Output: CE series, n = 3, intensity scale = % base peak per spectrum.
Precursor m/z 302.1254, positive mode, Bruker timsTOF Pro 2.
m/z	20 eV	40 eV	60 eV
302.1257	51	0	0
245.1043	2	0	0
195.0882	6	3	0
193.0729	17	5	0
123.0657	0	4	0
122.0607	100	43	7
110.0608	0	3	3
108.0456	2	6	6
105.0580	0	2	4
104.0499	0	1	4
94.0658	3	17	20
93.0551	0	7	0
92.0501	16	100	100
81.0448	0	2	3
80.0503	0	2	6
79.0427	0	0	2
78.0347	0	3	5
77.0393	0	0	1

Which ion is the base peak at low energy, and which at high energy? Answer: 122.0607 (C7H8NO+) and 92.0501 (C6H6N+), respectively.
adduct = [M+H]+
fragments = 193.0729 C8H9N4O2+, 122.0607 C7H8NO+, 94.0658 C6H8N+, 92.0501 C6H6N+
formula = C14H15N5O3
smiles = COc1ncccc1Cn1cnc2c1c(=O)n(C)c(=O)n2C
